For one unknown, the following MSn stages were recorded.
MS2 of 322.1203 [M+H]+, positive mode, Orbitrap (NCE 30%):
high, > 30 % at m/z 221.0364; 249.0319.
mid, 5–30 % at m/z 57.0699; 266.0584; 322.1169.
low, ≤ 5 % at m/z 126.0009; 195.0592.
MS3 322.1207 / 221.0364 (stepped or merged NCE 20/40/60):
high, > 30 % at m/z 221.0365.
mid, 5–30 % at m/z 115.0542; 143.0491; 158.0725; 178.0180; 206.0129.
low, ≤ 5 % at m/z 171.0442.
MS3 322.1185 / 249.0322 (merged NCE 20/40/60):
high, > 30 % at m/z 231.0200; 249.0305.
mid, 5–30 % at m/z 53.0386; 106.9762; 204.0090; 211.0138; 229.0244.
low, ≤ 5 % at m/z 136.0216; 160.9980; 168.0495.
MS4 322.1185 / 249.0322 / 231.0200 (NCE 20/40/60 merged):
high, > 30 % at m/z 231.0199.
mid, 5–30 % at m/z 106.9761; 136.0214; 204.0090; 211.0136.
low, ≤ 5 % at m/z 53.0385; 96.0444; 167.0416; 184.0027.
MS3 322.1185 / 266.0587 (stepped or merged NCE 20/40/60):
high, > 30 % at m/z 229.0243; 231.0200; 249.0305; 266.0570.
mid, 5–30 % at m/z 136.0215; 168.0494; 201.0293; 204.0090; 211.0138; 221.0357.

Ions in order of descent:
C17H21ClNO3+, minus C5H11NO gives C12H10ClO2+
C17H21ClNO3+, minus C4H11N gives C13H10ClO3+, minus H2O gives C13H8ClO2+
C17H21ClNO3+, minus C4H8 gives C13H13ClNO3+
What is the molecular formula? C17H20ClNO3. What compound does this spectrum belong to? 1-[5-(3-chloro-4-methoxyphenyl)furan-2-yl]-N-(tetrahydrofuran-2-ylmethyl)methanamine. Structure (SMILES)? COc1ccc(-c2ccc(CNCC3CCCO3)o2)cc1Cl.
